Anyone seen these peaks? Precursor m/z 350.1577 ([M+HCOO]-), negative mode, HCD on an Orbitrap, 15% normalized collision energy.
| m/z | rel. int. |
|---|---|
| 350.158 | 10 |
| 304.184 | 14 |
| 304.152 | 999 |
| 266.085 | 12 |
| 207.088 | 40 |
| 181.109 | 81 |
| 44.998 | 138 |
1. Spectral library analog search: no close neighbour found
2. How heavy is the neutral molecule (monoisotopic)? 305.1600
3. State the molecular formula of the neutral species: C13H19N7O2
4. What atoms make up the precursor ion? C14H20N7O4-
5. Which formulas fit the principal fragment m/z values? 304.152 C13H18N7O2-, 207.088 C9H11N4O2-, 181.109 C8H13N4O-
6. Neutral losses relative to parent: CH2O2 (formic acid from the adduct) to 304.152
7. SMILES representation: COCc1nc2n(n1)CC(NC(=O)Nc1cnn(C)c1)CC2
